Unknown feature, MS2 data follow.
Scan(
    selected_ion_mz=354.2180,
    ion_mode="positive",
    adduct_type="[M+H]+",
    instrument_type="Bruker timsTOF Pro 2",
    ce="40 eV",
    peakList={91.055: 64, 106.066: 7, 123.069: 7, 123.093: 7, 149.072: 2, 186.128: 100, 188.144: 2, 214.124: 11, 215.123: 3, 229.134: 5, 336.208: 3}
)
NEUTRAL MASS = 353.2103
FORMULA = C21H27N3O2
RDBE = 10
GROUPS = amide, alcohol, tertiary amine, benzene ring, pyridine, piperidine
SMILES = Cc1cccnc1CNC(=O)CC1(O)CCCN(Cc2ccccc2)C1
NAME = 2-(1-benzyl-3-hydroxypiperidin-3-yl)-N-[(3-methylpyridin-2-yl)methyl]acetamide
